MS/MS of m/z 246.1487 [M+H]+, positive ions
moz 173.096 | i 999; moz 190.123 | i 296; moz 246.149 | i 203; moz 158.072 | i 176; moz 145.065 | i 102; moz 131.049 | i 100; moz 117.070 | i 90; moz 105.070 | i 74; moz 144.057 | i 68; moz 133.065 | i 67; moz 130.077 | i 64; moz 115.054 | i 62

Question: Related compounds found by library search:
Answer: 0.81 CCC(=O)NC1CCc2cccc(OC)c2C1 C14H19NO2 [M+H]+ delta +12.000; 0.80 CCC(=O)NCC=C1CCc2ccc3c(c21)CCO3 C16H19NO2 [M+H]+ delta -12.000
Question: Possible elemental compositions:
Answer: C15H19NO2 (-0.6 ppm), C10H20ClN5 (+2.9 ppm), C8H19N7S (-3.4 ppm), C10H19F4NO (+4.7 ppm)
Question: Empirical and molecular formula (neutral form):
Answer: C15H19NO2
Question: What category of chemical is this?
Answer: Coumarans
Question: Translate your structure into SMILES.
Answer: C1Cc2c(cccc2C2CC2CNC(=O)CC)O1
Question: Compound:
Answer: Tasimelteon
Question: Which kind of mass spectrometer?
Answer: Orbitrap ID-X
Question: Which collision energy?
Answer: stepped or merged NCE 15/20/60
